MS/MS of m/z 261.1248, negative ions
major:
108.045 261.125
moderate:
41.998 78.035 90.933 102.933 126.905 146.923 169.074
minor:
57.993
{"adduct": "[M-H]-", "neutral_mass": "262.1317", "formula": "C14H18N2O3", "smiles": "O=C(NOCc1cccnc1)C12CCCC1OCC2", "instrument": "Orbitrap ID-X, MSn scans merged into one pseudo-MS2", "collision_energy": "stepped or merged NCE 20/30/40/60"}
